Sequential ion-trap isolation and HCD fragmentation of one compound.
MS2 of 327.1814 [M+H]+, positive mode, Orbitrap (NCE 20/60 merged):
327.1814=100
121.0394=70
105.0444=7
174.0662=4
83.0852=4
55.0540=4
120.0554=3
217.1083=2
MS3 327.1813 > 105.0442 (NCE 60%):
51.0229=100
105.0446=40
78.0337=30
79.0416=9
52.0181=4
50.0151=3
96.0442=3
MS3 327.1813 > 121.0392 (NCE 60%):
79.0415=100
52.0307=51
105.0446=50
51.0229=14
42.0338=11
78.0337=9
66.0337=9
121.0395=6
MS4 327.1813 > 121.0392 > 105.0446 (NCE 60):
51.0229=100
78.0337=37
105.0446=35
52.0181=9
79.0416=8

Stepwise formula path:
C18H23N4O2+ -(C12H18N2O2)-> C6H5N2+
C18H23N4O2+ -(C12H18N2O)-> C6H5N2O+ -(O)-> C6H5N2+
Best-fit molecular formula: C18H22N4O2. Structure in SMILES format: O=C(CC1CCCC1)N1CCC(c2nc(-c3ccncc3)no2)C1. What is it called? 2-CYCLOPENTYL-1-{3-[3-(PYRIDIN-4-YL)-1,2,4-OXADIAZOL-5-YL]PYRROLIDIN-1-YL}ETHAN-1-ONE.
